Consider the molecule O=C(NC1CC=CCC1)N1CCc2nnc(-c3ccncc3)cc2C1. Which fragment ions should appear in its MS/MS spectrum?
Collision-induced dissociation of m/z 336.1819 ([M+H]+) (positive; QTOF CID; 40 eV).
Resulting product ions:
104.050 ... 7;
156.081 ... 15;
183.092 ... 2;
184.087 ... 40;
185.095 ... 21;
213.114 ... 100;
239.093 ... 48;
336.182 ... 15
